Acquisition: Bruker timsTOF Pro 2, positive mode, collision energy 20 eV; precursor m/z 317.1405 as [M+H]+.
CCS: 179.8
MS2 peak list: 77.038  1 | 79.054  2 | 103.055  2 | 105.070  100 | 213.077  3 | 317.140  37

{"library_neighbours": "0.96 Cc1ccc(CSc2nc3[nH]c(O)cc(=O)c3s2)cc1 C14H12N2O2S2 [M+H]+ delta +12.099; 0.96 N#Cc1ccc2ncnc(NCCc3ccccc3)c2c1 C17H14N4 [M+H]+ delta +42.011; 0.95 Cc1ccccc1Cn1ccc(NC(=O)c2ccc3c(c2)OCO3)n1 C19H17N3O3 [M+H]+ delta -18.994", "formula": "C19H16N4O", "rdbe": "14", "smiles": "N#Cc1ccc(C(=O)Nc2ccnn2CCc2ccccc2)cc1", "name": "4-cyano-N-[1-(2-phenylethyl)-1H-pyrazol-5-yl]benzamide"}
